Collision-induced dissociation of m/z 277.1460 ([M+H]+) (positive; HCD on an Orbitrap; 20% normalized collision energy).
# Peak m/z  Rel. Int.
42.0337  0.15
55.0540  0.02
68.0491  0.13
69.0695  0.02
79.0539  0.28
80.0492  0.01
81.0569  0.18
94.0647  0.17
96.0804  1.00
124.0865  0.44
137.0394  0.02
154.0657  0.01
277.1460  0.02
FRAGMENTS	124.0865 C6H10N3+; 68.0491 C4H6N+
FORMULA	C14H17FN4O
SMILES	Cc1ccc(F)cc1C(=O)NC(C)(C)c1cn(C)nn1
